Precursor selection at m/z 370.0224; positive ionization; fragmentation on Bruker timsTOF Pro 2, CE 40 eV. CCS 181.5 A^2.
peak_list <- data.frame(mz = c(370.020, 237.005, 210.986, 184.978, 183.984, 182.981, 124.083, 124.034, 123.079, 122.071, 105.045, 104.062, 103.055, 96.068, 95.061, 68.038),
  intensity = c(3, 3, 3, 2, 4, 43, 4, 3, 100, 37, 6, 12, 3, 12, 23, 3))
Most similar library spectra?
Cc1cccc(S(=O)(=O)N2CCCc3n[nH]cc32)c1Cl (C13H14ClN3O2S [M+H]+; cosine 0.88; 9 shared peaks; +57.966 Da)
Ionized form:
[M+H]+
MolecularFormula:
C14H16BrN3O2S
Exercise: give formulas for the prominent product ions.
182.981 C8H8Br+; 122.071 C6H8N3+; 104.062 C8H8+; 96.068 C5H8N2+; 95.061 C5H7N2+
Canonical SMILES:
Cc1cc(S(=O)(=O)N2CCCc3n[nH]cc32)c(C)cc1Br
